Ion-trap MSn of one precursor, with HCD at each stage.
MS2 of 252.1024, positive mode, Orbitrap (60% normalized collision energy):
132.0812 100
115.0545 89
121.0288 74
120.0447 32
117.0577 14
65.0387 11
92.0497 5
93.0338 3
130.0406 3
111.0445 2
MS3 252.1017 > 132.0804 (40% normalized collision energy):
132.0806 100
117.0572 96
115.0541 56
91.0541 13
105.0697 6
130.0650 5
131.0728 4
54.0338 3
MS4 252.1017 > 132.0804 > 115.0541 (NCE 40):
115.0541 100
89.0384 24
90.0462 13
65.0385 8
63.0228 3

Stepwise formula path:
C16H14NO2+ -(C7H4O2)-> C9H10N+ -(H3N)-> C9H7+
- Give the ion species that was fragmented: [M+H]+
- Which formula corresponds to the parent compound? C16H13NO2
- Compound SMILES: Oc1ccccc1C1=NC2c3ccccc3CC2O1
